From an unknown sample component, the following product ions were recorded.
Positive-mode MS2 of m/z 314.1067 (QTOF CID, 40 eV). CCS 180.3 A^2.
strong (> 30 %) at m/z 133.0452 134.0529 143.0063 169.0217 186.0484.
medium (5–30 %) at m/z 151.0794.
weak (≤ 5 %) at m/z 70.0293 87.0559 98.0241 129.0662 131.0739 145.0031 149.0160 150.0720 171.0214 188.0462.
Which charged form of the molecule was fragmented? [M+H]+. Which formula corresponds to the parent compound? C14H17ClFN3O2. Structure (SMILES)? Fc1cc(C2CC2NC(=O)CCNC(=O)NC)ccc1Cl.
